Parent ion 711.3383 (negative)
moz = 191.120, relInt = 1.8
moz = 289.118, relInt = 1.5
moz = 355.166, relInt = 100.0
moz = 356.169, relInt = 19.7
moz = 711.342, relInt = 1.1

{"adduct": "[2M-H]-", "neutral_mass": "356.1736", "formula": "C20H24N2O4", "smiles": "CC(C)CNC(=O)c1ccc(NC(=O)C2C3C=CC(C3)C2C(=O)O)cc1", "instrument": "Bruker timsTOF Pro 2", "collision_energy": "20 eV", "ccs": "262.4"}
